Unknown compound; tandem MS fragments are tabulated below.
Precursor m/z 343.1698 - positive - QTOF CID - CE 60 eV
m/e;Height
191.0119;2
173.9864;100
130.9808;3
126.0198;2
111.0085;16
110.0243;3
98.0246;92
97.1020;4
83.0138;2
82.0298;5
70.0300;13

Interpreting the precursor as [M+H]+ gives M = 343.1698 - 1.0073, i.e. 342.1625 Da.
Taking C16H26N2O4S from the 54 candidates at 10 ppm (+3.5 ppm error, RDBE 5).
Observed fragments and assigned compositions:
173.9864 C5H4NO4S+, loss of C11H23N
110.0243 C5H4NO2+, loss of C11H23NO2S
97.1020 C7H13+, loss of C9H14N2O4S
82.0298 C4H4NO+, loss of C12H23NO3S
70.0300 C3H4NO+, loss of C13H23NO3S
Substructure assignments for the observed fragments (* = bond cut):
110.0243 *NC(=O)c1ccc(*)o1
97.1020 *C1CCCCC1C
Confirmed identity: 5-(tert-butylsulfamoyl)-N-(2-methylcyclohexyl)furan-2-carboxamide, C16H26N2O4S, CC1CCCCC1NC(=O)c1ccc(S(=O)(=O)NC(C)(C)C)o1
